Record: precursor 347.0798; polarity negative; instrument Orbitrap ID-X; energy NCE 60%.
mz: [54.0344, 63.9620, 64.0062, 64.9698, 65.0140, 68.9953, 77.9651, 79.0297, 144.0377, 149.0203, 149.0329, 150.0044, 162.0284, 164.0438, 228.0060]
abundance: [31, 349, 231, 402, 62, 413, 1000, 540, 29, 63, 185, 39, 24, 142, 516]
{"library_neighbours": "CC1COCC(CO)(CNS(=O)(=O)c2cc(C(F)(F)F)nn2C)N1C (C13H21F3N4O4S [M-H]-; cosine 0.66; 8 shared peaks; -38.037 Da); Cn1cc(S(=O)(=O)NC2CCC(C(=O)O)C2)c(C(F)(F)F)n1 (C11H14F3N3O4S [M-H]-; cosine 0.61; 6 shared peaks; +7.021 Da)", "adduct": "[M-H]-", "candidate_formulas": "C11H9F5N8 (+0.1 ppm), C19H8N8 (-0.3 ppm), C13H15F3N4O2S (+0.8 ppm), C16H17FN4S2 (-2.3 ppm), C18H20O3S2 (+4.9 ppm); 50 CHNOPSFCl formulas within 5 ppm", "formula": "C13H15F3N4O2S", "fragments": "228.0060 C5H5F3N3O2S-; 149.0329 C5H4F3N2-; 79.0297 C4H3N2-; 77.9651 NO2S-; 68.9953 CF3-; 64.9698 HO2S-; 63.9620 O2S-; 54.0344 C3H4N-", "groups": "sulfonamide; pyridine; pyrazole; trifluoromethyl", "smiles": "Cn1nc(C(F)(F)F)cc1S(=O)(=O)NCCCc1ccccn1"}
